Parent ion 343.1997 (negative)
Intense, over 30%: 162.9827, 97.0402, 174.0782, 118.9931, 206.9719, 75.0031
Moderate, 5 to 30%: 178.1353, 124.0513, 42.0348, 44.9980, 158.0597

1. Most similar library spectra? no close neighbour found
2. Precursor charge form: [M-H]-
3. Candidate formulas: C16H32N4S2 (+0.4 ppm), C16H24N8O (-1.0 ppm), C13H30F2N4O2S (+3.6 ppm); 12 CHNOPSFCl formulas within 5 ppm
4. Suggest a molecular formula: C16H24N8O
5. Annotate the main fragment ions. 178.1353 C10H16N3-; 42.0348 C2H4N-
6. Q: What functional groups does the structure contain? amide; tertiary amine; piperidine; imidazole
7. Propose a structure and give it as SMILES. Cc1nc(C2CCN(C)CC2)c2n1CCN(C(=O)Cn1cnnn1)C2
8. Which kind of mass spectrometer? Orbitrap ID-X, MSn scans merged into one pseudo-MS2
9. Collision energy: merged NCE 20/30/40/60
